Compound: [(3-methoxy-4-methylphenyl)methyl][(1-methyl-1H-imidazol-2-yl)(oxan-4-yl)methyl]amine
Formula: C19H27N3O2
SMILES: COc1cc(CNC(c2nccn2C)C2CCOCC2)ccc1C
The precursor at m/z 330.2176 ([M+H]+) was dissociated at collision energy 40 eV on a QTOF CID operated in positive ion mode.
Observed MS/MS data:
S (30-100%)	135.0814 149.1079 179.1185
M (5-30%)	83.0609 95.0609 96.0683 147.0923 161.1080
Ion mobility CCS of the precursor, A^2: 178.7
